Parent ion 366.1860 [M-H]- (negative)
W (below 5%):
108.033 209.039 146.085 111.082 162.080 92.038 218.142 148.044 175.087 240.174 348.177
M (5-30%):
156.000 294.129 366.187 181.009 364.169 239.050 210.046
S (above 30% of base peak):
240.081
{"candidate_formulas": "C18H29N3O3S (+0.9 ppm), C16H31FNO5P (+2.4 ppm), C11H26FN9O2S (+5.1 ppm), C16H28F3N3OS (+7.5 ppm); 43 CHNOPSFCl formulas within 10 ppm", "formula": "C18H29N3O3S", "precursor_ion": "C18H28N3O3S-", "smiles": "CC(C)C(O)C1(CNc2ccc(S(=O)(=O)N3CCCCC3)cn2)CC1", "name": "2-methyl-1-[1-({[5-(piperidine-1-sulfonyl)pyridin-2-yl]amino}methyl)cyclopropyl]propan-1-ol", "instrument": "Bruker timsTOF Pro 2", "collision_energy": "40 eV", "ccs": "195.8"}
